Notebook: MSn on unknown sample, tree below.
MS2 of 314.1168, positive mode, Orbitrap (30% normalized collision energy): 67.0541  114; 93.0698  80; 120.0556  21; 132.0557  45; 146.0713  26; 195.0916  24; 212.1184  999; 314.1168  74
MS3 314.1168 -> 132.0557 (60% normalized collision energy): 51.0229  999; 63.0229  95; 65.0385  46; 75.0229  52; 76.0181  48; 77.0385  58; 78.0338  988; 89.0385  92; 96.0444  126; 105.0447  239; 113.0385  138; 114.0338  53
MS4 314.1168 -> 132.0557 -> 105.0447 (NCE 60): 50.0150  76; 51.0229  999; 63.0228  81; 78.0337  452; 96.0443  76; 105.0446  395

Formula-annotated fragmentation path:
C16H17ClN5+ -(C9H11ClN2)-> C7H6N3+ -(CHN)-> C6H5N2+
Question: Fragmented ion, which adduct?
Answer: [M+H]+
Question: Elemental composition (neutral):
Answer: C16H16ClN5
Question: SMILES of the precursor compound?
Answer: N#Cc1ncccc1N1C2CCC1CC(n1cc(Cl)cn1)C2
